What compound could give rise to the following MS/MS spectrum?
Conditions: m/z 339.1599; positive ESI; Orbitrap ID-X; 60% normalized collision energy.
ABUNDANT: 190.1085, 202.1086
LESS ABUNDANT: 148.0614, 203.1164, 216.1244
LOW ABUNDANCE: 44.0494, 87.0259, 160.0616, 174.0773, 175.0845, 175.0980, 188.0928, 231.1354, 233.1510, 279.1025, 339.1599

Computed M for [M+H]+: 339.1599 - 1.0073 = 338.1526
Elemental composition C14H22N6O2S (+0.4 ppm, RDBE 7), picked from 26 formulas within 5 ppm.
Product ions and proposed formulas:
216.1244 C11H14N5+, loss of C3H9NO2S
203.1164 C10H13N5+, loss of C4H10NO2S
202.1086 C10H12N5+, loss of C4H11NO2S
190.1085 C9H12N5+, loss of C5H11NO2S
148.0614 C6H6N5+, loss of C8H17NO2S
Structural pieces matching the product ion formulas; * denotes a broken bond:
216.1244 *CCn1ncc2c(N3CCCC3)ncnc21
203.1164 *Cn1ncc2c(N3CCCC3)ncnc21
202.1086 *Cn1ncc2c(N3CCCC3)ncnc21
190.1085 *n1ncc2c(N3CCCC3)ncnc21
Hence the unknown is C1CCCN1c1ncnc2c1cnn2CCNS(=O)(=O)CCC, corresponding to C14H22N6O2S.
